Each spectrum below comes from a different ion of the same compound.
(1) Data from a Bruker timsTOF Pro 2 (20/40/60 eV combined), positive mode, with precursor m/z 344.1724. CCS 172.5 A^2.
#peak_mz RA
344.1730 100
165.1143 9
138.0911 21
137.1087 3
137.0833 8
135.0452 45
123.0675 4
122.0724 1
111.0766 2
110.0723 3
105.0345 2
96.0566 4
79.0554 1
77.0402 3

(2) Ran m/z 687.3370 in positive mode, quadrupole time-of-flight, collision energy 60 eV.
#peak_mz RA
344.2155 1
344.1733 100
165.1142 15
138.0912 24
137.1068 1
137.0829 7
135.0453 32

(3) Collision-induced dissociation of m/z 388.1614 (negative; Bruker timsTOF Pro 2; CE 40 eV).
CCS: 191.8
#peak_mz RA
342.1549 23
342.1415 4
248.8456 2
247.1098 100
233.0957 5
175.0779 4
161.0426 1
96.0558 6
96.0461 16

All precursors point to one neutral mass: 343.1651 from 344.1724 as [M+H]+; 343.1649 from 687.3370 as [2M+H]+; 343.1632 from 388.1614 as [M+HCOO]-.
1. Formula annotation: C17H21N5O3
2. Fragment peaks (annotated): from the [M+H]+ precursor, 165.1143 C8H13N4+; 137.0833 C6H9N4+; 135.0452 C8H7O2+; 123.0675 C5H7N4+; 96.0566 C4H6N3+
3. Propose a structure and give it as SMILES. C(NC(=O)C(C)N1CCn2c(C)nnc2C1)c1ccc2c(c1)OCO2
